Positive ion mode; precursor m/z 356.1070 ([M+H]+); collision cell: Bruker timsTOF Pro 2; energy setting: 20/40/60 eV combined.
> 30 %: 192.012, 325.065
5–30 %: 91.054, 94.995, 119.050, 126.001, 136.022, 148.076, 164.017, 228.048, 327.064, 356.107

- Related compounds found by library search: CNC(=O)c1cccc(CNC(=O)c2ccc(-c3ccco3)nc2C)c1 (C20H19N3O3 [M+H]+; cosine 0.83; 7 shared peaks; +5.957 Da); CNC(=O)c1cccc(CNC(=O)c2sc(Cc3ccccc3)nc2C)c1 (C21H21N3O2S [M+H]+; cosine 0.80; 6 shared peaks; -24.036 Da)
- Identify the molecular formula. C18H17N3O3S
- What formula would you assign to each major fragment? 325.065 C17H13N2O3S+, 192.012 C9H6NO2S+, 164.017 C8H6NOS+
- What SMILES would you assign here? CNC(=O)c1cccc(CNC(=O)c2coc(-c3csc(C)n3)c2)c1
- What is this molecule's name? 5-(2-methyl-1,3-thiazol-4-yl)-N-{[3-(methylcarbamoyl)phenyl]methyl}furan-3-carboxamide
